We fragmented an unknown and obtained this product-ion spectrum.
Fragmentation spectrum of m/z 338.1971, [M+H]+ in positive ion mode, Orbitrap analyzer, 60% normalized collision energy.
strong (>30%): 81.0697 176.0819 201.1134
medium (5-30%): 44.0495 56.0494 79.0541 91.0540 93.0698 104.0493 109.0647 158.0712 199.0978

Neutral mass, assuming [M+H]+: 338.1971 - 1.0073 = 337.1898 Da.
The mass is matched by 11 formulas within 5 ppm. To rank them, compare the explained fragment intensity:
C19H23N5O -1.3 ppm, 100%
C16H24FN5O2 -4.7 ppm, 96%
C18H27NO5 +2.7 ppm, 54%
C11H25ClFN9 -2.1 ppm, 50%
best_formula=C19H23N5O ppm_error=-1.3 rdbe=11
Formulas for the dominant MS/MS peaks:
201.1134 C11H13N4+, loss of C8H11NO
109.0647 C7H9O+, loss of C12H15N5
104.0493 C7H6N+, loss of C12H18N4O
81.0697 C6H9+, loss of C13H15N5O
79.0541 C6H7+, loss of C13H17N5O
56.0494 C3H6N+, loss of C16H18N4O
44.0495 C2H6N+, loss of C17H18N4O
The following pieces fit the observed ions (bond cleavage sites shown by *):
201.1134 *N1CCn2c(nnc2-c2ccccc2)C1
79.0541 *c1ccccc1
Verdict: O=C(C1CC12CCNCC2)N1CCn2c(nnc2-c2ccccc2)C1 (formula C19H23N5O).
